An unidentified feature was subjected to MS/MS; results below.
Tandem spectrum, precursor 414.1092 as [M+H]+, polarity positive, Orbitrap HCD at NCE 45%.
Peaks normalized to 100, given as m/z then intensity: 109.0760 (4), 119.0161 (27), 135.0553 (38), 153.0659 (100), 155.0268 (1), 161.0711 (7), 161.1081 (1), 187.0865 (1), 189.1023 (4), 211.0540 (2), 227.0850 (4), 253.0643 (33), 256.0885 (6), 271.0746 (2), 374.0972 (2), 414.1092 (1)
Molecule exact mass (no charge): 413.1021
What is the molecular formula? C18H18F3N3O3S
Moieties: amide; sulfone; benzene ring; pyrazole; trifluoromethyl
Structure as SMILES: c1(C(=O)Nc2ccccc2C(F)(F)F)c2c(nn1C1CCS(=O)(=O)C1)CCC2
